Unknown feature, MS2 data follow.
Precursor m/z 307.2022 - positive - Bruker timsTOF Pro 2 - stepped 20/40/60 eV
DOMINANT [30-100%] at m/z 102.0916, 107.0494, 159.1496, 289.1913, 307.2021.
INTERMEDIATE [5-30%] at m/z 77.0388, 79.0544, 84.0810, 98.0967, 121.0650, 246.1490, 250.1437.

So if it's [M+H]+, the molecule itself is 307.2022 - 1.0073 = 306.1949 Da.
15 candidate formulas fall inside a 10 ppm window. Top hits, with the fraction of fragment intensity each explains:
C17H26N2O3 +1.9 ppm, 100%
C12H27ClN6O +4.7 ppm, 68%
C11H27N6O2P +5.3 ppm, 70%
With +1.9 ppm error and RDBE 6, C17H26N2O3 fits the fragments better than the alternatives.
Given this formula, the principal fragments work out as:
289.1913 C17H25N2O2+, loss of water (H2O)
250.1437 C14H20NO3+, loss of C3H7N
246.1490 C15H20NO2+, loss of C2H7NO
159.1496 C8H19N2O+, loss of C9H8O2
121.0650 C8H9O+, loss of C9H18N2O2
107.0494 C7H7O+, loss of C10H20N2O2
102.0916 C5H12NO+, loss of C12H15NO2
Likely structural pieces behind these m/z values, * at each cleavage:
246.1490 *C(C)CN(CC(*)C)C(=O)CCc1ccccc1O
159.1496 *N1CC(C)N(CCO)C(C)C1
121.0650 *CCc1ccccc1O
107.0494 *Cc1ccccc1O
With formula C17H26N2O3, the structure that explains the spectrum is N1(C(=O)CCc2ccccc2O)CC(C)N(CCO)C(C)C1.
